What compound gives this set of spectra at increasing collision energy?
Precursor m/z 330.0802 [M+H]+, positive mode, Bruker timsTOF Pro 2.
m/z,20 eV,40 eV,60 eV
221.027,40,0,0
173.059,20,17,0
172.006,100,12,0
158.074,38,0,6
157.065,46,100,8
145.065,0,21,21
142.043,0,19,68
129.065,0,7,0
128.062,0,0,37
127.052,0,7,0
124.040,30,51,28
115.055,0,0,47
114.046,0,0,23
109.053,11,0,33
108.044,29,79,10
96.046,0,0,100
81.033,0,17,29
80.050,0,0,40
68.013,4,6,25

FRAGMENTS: 221.027 C11H9O3S+; 172.006 C6H6NO3S+; 157.065 C11H9O+; 145.065 C10H9O+; 142.043 C10H6O+; 128.062 C10H8+; 115.055 C9H7+; 114.046 C9H6+
FORMULA: C17H15NO4S
SMILES: COc1ccc2cc(S(=O)(=O)Nc3cccc(O)c3)ccc2c1
NAME: N-(3-hydroxyphenyl)-6-methoxy-2-naphthalenesulfonamide
